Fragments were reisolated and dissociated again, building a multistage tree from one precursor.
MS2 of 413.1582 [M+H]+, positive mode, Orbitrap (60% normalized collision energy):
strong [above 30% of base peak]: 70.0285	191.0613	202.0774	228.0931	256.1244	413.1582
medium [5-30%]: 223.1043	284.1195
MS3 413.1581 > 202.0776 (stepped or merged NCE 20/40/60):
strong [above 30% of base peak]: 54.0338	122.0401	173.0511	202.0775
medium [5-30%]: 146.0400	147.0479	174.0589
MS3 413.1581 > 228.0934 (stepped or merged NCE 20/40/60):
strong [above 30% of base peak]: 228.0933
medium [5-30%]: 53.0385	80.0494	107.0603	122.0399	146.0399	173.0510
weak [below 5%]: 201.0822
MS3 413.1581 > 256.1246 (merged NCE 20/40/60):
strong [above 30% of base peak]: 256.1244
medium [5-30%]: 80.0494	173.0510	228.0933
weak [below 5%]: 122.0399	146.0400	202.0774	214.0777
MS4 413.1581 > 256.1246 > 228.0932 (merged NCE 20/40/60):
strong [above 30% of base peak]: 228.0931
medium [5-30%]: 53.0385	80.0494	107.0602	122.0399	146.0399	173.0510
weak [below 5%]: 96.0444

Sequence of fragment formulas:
C22H20F3N4O+ -(C11H11F2NO)-> C11H9FN3+
C22H20F3N4O+ -(C9H9F2NO)-> C13H11FN3+
C22H20F3N4O+ -(C7H5F2NO)-> C15H15FN3+ -(C2H4)-> C13H11FN3+
Which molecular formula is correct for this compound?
C22H19F3N4O
Predicted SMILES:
O=C(Nc1cc(F)cc(F)c1)C1CCCN(c2ccnc(-c3ccc(F)cc3)n2)C1
What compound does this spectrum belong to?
N-(3,5-difluorophenyl)-1-[2-(4-fluorophenyl)pyrimidin-4-yl]piperidine-3-carboxamide
